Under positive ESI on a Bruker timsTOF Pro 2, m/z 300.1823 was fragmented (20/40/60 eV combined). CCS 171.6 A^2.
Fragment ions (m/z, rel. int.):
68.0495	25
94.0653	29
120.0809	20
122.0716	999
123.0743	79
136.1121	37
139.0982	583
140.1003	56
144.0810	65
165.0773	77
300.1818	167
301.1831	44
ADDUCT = [M+H]+
NEUTRAL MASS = 299.1746
PRECURSOR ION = C16H22N5O+
FRAGMENTS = 165.0773 C7H9N4O+, 139.0982 C6H11N4+, 122.0716 C6H8N3+
FORMULA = C16H21N5O
RDBE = 9
GROUPS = urea, benzene ring
SMILES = c1ccc(C(C)C)c(NC(=O)NC2CCCn3ncnc32)c1
